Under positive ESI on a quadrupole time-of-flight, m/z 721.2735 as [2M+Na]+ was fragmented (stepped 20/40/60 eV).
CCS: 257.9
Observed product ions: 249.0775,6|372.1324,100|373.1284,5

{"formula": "C20H19N3O3", "smiles": "O=C(NCc1ccccc1)c1ccccc1OCc1nc(C2CC2)no1"}
